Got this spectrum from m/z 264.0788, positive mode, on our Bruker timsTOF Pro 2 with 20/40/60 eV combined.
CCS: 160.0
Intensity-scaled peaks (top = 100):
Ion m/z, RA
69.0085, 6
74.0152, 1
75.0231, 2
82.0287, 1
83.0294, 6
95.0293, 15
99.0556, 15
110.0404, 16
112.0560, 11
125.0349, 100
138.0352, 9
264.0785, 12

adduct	[M+H]+
neutral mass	263.0706
precursor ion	C12H11FN3O3+
fragments	125.0349 C5H5N2O2+, 110.0404 C6H5FN+, 99.0556 C4H7N2O+
formula	C12H10FN3O3
rdbe	9
groups	amide, benzene ring, aryl fluoride
smiles	Cc1conc1NC(=O)C(=O)Nc1cccc(F)c1
